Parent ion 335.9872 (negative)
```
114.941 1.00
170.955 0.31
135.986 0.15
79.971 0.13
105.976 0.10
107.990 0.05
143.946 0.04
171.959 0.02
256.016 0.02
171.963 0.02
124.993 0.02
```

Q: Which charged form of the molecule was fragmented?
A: [M-H]-
Q: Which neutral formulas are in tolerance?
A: C12H13Cl2NO4S (+0.7 ppm), C9H14Cl2FNO5S (-2.7 ppm), C10H12ClN3O4S2 (-3.9 ppm); 100 CHNOPSFCl formulas within 10 ppm
Q: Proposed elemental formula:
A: C12H13Cl2NO4S
Q: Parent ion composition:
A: C12H12Cl2NO4S-
Q: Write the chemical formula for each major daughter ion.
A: 170.955 C6H2ClNOS-; 114.941 C4ClS-; 79.971 C4S-
Q: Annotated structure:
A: O=C(O)CN(C(=O)c1cc(Cl)sc1Cl)C1CCOCC1
Q: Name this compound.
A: 2-[1-(2,5-dichlorothiophen-3-yl)-N-(oxan-4-yl)formamido]acetic acid
Q: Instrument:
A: Bruker timsTOF Pro 2
Q: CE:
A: 60 eV
Q: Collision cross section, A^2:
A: 184.5
